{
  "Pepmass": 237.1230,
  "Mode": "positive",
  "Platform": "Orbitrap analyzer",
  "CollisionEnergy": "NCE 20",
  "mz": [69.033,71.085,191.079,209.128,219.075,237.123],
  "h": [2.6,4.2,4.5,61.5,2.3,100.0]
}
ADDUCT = [M+H]+
NEUTRAL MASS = 236.1161
FORMULA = C12H16N2O3
FRAGMENTS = 209.128 C11H17N2O2+, 71.085 C5H11+
NAME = 5-[(2,2-dimethylpropyl)carbamoyl]pyridine-2-carboxylic acid
SMILES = CC(C)(C)CNC(=O)c1ccc(C(=O)O)nc1
